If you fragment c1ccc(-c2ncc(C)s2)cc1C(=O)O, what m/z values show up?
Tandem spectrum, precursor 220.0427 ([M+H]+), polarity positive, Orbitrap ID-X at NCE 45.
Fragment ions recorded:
INTENSE [over 30%]: [44.9793, 73.0105, 220.0429 [C11H10NO2S+]]
MODERATE [5 to 30%]: [174.0374 [C10H8NS+], 176.0530 [C10H10NS+], 202.0322 [C11H8NOS+]]
FAINT [up to 5%]: [104.0494, 173.0295 [C10H7NS+]]
